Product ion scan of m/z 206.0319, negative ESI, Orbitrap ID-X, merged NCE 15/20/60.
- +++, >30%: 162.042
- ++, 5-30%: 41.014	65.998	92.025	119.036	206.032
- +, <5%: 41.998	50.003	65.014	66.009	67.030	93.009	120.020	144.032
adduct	[M-H]-
formula	C7H5N5O3
smiles	OC(=O)c1cnc2[nH]c(N)nc(=O)c2n1
name	pterin-6-carboxylic acid
